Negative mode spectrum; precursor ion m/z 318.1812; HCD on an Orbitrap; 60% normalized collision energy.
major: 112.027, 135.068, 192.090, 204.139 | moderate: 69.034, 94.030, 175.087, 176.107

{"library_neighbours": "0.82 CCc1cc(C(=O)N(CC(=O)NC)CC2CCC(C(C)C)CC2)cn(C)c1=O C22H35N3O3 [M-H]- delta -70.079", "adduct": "[M-H]-", "neutral_mass": "319.1896", "candidate_formulas": "C12H26ClN7O (-0.8 ppm), C17H28ClF2N (+2.0 ppm), C17H25N3O3 (-3.5 ppm); 9 CHNOPSFCl formulas within 5 ppm", "formula": "C17H25N3O3", "precursor_ion": "C17H24N3O3-", "fragments": "192.090 C10H12N2O2-, 175.087 C10H11N2O-, 135.068 C8H9NO-, 112.027 C4H4N2O2-, 94.030 C5H4NO-", "smiles": "CCc1cc(C(=O)N(CC(=O)NC)CC2CCC2)cn(C)c1=O", "name": "2-[N-(cyclobutylmethyl)-1-(5-ethyl-1-methyl-6-oxo-1,6-dihydropyridin-3-yl)formamido]-N-methylacetamide"}
